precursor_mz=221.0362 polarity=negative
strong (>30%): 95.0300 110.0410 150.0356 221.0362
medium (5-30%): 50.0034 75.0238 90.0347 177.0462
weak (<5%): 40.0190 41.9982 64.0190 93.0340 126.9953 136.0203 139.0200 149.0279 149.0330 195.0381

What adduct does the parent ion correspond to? [M-H]-
Theoretical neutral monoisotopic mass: 222.0441
Possible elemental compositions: C7H11ClF4O (+0.1 ppm), C6H11F4O2P (+0.9 ppm), C7H12Cl2N4 (-1.9 ppm), C13H6N2O2 (+2.5 ppm), C10H7FN2O3 (-2.7 ppm); 9 CHNOPSFCl formulas within 5 ppm
From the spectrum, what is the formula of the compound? C10H7FN2O3
Assign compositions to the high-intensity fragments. 177.0462 C9H6FN2O-, 95.0300 C6H4F-, 75.0238 C6H3-
What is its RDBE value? 8
Propose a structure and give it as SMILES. O=C(O)c1nn(-c2ccc(F)cc2)cc1O
Which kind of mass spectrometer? Orbitrap ID-X, MSn scans merged into one pseudo-MS2
Energy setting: stepped or merged NCE 20/30/40/60
